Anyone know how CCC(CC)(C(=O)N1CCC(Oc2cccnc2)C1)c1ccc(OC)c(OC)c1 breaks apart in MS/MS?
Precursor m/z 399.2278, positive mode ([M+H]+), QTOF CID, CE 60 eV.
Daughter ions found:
* 151.0760 100
* 165.0919 41 <C10H13O2+>
* 96.0457 30 <C5H6NO+>
* 150.0682 13
* 107.0501 11 <C7H7O+>
* 135.0453 5 <C8H7O2+>
* 120.0452 5 <C7H6NO+>
* 105.0708 4
* 136.0522 4 <C8H8O2+>
* 108.0575 4 <C7H8O+>
* 134.0733 4 <C9H10O+>
* 133.0655 3 <C9H9O+>
Collision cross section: 191.6
